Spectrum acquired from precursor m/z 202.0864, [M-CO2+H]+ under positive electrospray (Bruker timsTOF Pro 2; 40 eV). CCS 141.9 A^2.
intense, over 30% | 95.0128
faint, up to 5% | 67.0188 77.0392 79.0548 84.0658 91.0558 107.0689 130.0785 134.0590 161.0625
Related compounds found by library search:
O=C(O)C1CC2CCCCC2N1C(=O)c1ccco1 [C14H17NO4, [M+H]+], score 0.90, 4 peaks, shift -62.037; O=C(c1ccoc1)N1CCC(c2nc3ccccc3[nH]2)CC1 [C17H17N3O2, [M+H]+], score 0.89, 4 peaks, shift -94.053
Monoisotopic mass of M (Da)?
245.0688
Neutral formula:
C13H11NO4
Identify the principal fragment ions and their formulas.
95.0128 C5H3O2+, 91.0558 C7H7+, 77.0392 C6H5+
Substructures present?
carboxylic acid, amide, benzene ring, furan
Structure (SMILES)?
Cc1cc(NC(=O)c2ccoc2)ccc1C(=O)O
